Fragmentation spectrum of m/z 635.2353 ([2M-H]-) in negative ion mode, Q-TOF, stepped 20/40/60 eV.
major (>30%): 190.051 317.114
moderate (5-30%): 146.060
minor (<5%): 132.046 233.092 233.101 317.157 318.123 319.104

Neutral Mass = 318.1216
Formula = C16H18N2O5
Fragments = 317.114 C16H17N2O5-; 233.092 C12H13N2O3-; 146.060 C9H8NO-
Smiles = O=C(O)CC1CN(C(=O)CN2Cc3ccccc3C2=O)CCO1
Name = 2-{4-[2-(1-oxo-2,3-dihydro-1H-isoindol-2-yl)acetyl]morpholin-2-yl}acetic acid
